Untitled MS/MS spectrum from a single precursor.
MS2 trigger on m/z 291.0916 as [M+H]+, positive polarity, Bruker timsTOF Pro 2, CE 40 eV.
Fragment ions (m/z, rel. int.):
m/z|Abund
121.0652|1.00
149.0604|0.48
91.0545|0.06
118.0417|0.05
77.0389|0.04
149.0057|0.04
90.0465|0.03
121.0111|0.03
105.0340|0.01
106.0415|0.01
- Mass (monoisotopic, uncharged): 290.0837
- Write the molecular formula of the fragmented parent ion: C13H15N4O2S+
- Exercise: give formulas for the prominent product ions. 149.0604 C9H9O2+; 149.0057 C8H5OS+; 121.0652 C8H9O+; 91.0545 C7H7+; 77.0389 C6H5+
- Fragment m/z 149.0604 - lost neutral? C4H6N4S
- Diagnostic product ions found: 91.0545 = benzyl/tropylium; 77.0389 = phenyl
- Chemical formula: C13H14N4O2S
- Library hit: methyl 4-{[(1-cyclopropyl-1H-1,2,3,4-tetrazol-5-yl)sulfanyl]methyl}benzoate
- What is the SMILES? COC(=O)c1ccc(CSc2nnnn2C2CC2)cc1
